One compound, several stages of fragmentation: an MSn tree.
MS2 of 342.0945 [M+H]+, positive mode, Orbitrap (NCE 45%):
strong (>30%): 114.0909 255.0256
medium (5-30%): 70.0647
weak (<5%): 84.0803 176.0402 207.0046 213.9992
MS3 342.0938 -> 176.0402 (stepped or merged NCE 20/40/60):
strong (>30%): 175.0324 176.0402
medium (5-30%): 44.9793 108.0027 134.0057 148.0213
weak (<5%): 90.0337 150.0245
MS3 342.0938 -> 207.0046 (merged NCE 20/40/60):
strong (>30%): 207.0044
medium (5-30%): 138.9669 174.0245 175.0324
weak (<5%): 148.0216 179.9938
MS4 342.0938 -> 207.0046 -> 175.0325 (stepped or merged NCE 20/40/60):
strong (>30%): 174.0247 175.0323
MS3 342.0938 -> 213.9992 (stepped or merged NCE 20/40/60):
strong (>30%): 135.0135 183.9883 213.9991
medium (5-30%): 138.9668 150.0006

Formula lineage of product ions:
C14H20N3O3S2+ -(C5H12NO3S)-> C9H8N2S+
C14H20N3O3S2+ -(C5H13NO3)-> C9H7N2S2+ -(S)-> C9H7N2S+
C14H20N3O3S2+ -(C6H12N2O)-> C8H8NO2S2+
- Formula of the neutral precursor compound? C14H19N3O3S2
- Propose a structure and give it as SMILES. CS(=O)(=O)c1cccc2sc(NCCN3CCOCC3)nc12
